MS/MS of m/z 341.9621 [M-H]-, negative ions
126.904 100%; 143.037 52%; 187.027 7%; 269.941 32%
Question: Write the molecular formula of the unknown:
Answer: C12H10INO3
Question: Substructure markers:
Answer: 126.904 = iodide
Question: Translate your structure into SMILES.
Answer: Ic1cccc2c(=O)c(C(=O)OCC)c[nH]c12
Question: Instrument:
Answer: Orbitrap ID-X
Question: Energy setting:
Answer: NCE 60%
